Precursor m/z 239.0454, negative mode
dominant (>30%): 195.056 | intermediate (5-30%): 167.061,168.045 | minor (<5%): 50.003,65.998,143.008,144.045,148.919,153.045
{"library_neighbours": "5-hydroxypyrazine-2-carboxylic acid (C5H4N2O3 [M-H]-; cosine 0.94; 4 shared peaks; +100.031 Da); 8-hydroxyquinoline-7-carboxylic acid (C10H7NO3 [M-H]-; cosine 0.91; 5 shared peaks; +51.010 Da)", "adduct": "[M-H]-", "formula": "C13H8N2O3", "fragments": "195.056 C12H7N2O-; 167.061 C11H7N2-", "class": "Organoheterocyclic compounds / Phenanthrolines", "name": "1,4-DPCA", "smiles": "c12cccnc1c1[nH]cc(C(=O)O)c(=O)c1cc2", "instrument": "Orbitrap ID-X", "collision_energy": "60% (normalized)"}
